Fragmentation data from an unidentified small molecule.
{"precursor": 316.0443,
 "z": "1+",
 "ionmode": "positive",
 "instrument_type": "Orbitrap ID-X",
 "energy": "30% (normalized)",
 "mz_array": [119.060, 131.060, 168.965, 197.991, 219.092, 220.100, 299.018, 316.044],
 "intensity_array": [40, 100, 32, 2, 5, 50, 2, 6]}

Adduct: [M+H]+. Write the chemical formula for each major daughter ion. 220.100 C15H12N2+; 219.092 C15H11N2+; 168.965 C7H6Br+; 131.060 C8H7N2+; 119.060 C7H7N2+. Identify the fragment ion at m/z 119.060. C7H7N2+. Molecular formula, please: C15H14BrN3. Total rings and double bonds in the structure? 10. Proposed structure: Brc1ccc(CNCc2nc3ccccc3[nH]2)cc1.
